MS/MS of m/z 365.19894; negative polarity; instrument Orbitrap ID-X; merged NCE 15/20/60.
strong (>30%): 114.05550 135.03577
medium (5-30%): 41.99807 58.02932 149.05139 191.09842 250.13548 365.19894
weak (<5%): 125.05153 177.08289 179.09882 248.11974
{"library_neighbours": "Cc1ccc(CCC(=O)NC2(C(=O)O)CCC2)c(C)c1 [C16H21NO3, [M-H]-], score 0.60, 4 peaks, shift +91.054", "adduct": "[M-H]-", "formula": "C18H27FN4O3", "diagnostic_ions": "41.99807 = cyanate", "groups": "amide; alcohol; aniline nitrogen; urea; benzene ring; aryl fluoride", "smiles": "CC(=O)N1CCCN(c2ccc(F)cc2NC(=O)NC(C)(C)CO)CC1"}
